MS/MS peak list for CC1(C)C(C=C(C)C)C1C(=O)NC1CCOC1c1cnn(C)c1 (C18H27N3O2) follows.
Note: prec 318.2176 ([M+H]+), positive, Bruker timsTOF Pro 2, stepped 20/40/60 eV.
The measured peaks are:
79.0544 | 18; 81.0699 | 60; 95.0860 | 13
109.1017 | 8; 123.1173 | 86; 150.1031 | 34
151.1122 | 63; 168.1137 | 100; 194.0930 | 8
236.1648 | 10; 318.2177 | 17
Collision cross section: 192.3
